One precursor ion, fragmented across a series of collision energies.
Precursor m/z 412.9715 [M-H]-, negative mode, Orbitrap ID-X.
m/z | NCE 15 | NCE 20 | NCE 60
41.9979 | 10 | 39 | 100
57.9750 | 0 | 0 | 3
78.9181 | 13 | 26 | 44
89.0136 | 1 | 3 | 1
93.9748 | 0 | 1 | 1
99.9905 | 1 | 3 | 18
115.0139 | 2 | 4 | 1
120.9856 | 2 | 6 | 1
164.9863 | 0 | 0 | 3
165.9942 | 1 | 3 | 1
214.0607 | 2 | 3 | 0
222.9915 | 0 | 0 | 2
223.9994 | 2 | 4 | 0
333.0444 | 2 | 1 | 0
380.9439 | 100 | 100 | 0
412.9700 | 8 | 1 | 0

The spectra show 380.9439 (C13H7BrFN4O2S-) as the strongest signal at low energy, with 41.9979 (CNO-) taking its place at high energy.
Q: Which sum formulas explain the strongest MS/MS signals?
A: 380.9439 C13H7BrFN4O2S-; 41.9979 CNO-
Q: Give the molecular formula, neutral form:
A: C14H12BrFN4O3S
Q: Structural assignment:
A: C(=O)(NNC(=O)c1nc(SCc2ccc(F)cc2)ncc1Br)OC
